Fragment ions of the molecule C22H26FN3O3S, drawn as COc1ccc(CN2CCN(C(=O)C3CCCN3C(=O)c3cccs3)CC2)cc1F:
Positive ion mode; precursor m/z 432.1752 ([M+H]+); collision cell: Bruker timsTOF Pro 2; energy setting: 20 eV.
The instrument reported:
110.9902 3
139.0557 15
180.0483 51
182.0445 3
208.0433 96
210.0408 6
432.1763 100
CCS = 196.5
